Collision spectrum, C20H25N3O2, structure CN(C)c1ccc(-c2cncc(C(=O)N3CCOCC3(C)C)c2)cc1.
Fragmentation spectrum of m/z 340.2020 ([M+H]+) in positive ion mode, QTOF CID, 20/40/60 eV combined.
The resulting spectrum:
MZ	Rel. Int.	ion
154.0656	0.06	C11H8N+
155.0722	0.04	C11H9N+
156.0802	0.03	C11H10N+
168.0707	0.05
181.0773	0.02	C12H9N2+
182.0848	0.04	C12H10N2+
183.0920	0.16	C12H11N2+
197.1075	0.20	C13H13N2+
198.1148	0.14	C13H14N2+
211.0868	0.09	C13H11N2O+
212.1306	0.04	C14H16N2+
225.1129	0.05
227.1167	0.11	C14H15N2O+
252.1136	0.02	C15H14N3O+
267.1361	0.03
268.1092	0.02	C15H14N3O2+
268.1441	0.06	C16H18N3O+
284.1396	0.11	C16H18N3O2+
325.1784	0.02	C19H23N3O2+
340.2025	1.00	C20H26N3O2+
CCS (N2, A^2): 193.4
